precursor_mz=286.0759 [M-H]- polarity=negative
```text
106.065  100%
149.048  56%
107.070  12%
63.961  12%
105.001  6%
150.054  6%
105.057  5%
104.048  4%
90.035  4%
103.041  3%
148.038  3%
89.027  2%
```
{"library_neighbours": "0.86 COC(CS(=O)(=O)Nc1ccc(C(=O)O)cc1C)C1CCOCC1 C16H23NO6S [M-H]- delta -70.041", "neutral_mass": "287.0827", "formula": "C12H17NO5S", "name": "4-(2-methoxypropanesulfonamido)-3-methylbenzoic acid", "smiles": "COC(C)CS(=O)(=O)Nc1ccc(C(=O)O)cc1C", "instrument": "Bruker timsTOF Pro 2", "collision_energy": "60 eV", "ccs": "162.8"}
